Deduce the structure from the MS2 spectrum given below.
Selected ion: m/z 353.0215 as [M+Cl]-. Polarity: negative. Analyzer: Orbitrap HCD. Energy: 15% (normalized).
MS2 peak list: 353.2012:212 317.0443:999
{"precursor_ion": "C14H11Cl2N4O3-", "fragments": "317.0443 C14H10ClN4O3-", "neutral_losses": "ClH (hydrogen chloride) to 317.0443", "formula": "C14H11ClN4O3", "rdbe": "11", "groups": "amide, methoxy, benzene ring, pyrazole, aryl chloride", "smiles": "c1(Cl)ccccc1-n1cc(NC(=O)c2cc(OC)no2)cn1"}
